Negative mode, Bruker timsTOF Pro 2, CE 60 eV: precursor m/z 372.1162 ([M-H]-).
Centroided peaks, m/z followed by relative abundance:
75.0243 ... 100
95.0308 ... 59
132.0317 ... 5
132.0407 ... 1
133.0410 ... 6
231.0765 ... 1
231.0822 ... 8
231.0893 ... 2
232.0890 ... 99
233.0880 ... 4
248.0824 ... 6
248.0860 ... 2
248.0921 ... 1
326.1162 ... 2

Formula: C22H16FN3O2
Smiles: Cc1ccc(NC(=O)c2cccc(F)c2)c(-c2nc3ccccc3nc2O)c1
